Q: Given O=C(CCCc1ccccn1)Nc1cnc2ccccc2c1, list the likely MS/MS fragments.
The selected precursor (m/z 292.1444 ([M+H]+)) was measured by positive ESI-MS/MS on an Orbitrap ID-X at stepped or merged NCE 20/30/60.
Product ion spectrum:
292.1452 97
148.0753 896 C9H10NO+
145.0756 78 C9H9N2+
128.0490 23 C9H6N+
120.0803 999 C8H10N+
110.0595 144
